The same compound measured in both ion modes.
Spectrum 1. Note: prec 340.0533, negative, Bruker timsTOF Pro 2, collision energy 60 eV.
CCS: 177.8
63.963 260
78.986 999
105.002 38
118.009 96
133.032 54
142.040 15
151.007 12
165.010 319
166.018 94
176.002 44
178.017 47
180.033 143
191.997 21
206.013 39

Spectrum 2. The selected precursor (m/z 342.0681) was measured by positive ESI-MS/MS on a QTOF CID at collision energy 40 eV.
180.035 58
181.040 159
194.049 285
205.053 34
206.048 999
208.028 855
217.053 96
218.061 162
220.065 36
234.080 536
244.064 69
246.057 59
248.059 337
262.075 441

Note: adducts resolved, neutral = 341.0606 from 340.0533 as [M-H]-, 341.0608 from 342.0681 as [M+H]+.
Which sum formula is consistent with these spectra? C14H16ClN3O3S
What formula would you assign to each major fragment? from the [M+H]+ precursor, 262.075 C13H13ClN3O+; 248.059 C12H11ClN3O+; 234.080 C12H13ClN3+; 208.028 C9H7ClN3O+; 206.048 C10H9ClN3+
Can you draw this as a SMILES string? Cn1c(NC(=O)C2(S(C)(=O)=O)CCC2)nc2c(Cl)cccc21
